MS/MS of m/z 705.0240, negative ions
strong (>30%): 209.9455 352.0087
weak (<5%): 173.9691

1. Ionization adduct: [2M-H]-
2. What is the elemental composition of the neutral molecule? C12H16ClNO5S2
3. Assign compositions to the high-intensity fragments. 352.0087 C12H15ClNO5S2-, 209.9455 C5H5ClNO2S2-
4. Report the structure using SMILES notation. Cc1cc(S(=O)(=O)NCC2(C(=O)O)CCOCC2)sc1Cl
5. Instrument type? Bruker timsTOF Pro 2
6. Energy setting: stepped 20/40/60 eV
7. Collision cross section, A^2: 239.2
